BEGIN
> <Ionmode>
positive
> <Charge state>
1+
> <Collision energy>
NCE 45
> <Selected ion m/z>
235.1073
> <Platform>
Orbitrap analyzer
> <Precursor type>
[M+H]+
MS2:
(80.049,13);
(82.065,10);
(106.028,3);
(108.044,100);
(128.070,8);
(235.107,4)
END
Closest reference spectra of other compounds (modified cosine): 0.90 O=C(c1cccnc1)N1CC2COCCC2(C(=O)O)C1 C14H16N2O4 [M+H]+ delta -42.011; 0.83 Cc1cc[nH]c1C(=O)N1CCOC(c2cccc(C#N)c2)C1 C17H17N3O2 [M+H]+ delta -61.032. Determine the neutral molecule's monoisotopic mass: 234.1004. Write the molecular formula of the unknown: C12H14N2O3. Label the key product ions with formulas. 128.070 C6H10NO2+; 108.044 C6H6NO+; 106.028 C6H4NO+; 82.065 C5H8N+; 80.049 C5H6N+. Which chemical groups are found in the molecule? carboxylic acid, amide, pyridine, piperidine. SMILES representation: N1(C(=O)c2cccnc2)CCC(C(=O)O)CC1.
